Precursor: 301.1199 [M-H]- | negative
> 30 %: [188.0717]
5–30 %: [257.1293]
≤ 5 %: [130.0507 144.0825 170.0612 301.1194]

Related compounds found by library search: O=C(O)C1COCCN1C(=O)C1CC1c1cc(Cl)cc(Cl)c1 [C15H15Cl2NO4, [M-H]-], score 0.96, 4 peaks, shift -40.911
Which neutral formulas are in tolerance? C16H18N2O4 (+1.7 ppm), C11H19ClN6O2 (+4.6 ppm), C11H24FO6P (-7.5 ppm), C13H22N2O4S (-9.4 ppm); 41 CHNOPSFCl formulas within 10 ppm
MolecularFormula: C16H18N2O4
Which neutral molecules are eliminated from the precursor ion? CO2 (carbon dioxide) to 257.1293
Suggested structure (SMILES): Cc1cn(CC(=O)N2CCOCC2C(=O)O)c2ccccc12
Title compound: 4-[2-(3-methyl-1H-indol-1-yl)acetyl]morpholine-3-carboxylic acid
Instrument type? Bruker timsTOF Pro 2
Which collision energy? 20 eV
Collision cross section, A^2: 175.2
